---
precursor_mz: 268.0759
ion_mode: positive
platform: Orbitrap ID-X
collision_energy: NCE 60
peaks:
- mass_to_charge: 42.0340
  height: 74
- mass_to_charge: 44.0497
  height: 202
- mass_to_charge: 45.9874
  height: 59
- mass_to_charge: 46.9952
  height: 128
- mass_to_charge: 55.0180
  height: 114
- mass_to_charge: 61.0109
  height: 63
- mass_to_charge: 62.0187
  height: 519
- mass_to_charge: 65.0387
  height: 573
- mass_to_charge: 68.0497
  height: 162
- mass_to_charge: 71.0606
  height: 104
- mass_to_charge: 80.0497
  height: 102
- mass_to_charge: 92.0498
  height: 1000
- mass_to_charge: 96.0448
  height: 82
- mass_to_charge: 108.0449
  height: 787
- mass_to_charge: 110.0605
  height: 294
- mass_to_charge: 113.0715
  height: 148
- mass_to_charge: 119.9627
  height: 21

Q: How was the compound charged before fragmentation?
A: [M+H]+
Q: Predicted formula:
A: C11H13N3O3S
Q: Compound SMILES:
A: Cc1noc(NS(=O)(=O)c2ccc(N)cc2)c1C
Q: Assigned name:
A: sulfisoxazole
